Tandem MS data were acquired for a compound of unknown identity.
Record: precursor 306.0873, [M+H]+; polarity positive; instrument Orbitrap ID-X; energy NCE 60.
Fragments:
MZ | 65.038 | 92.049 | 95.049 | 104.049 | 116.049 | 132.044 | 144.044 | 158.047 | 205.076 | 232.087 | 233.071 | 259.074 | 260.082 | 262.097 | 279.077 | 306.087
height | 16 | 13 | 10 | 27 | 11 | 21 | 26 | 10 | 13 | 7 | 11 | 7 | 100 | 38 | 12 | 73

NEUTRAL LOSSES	CO2 (carbon dioxide) to 262.097; CH2O2 (formic acid (or H2O + CO)) to 260.082
FORMULA	C17H11N3O3
SMILES	O=C(O)c1cccc(Nc2ncnc3c2oc2ccccc23)c1
